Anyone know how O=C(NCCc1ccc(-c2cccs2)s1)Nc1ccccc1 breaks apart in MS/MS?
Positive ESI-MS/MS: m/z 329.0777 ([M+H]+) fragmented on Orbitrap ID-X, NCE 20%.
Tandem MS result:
329.0769 Th / 3 (C17H17N2OS2+)
236.0198 Th / 5 (C11H10NOS2+)
210.0404 Th / 11 (C10H12NS2+)
193.0138 Th / 100 (C10H9S2+)
181.0139 Th / 3 (C9H9S2+)
109.0758 Th / 3 (C6H9N2+)
94.0649 Th / 16 (C6H8N+)
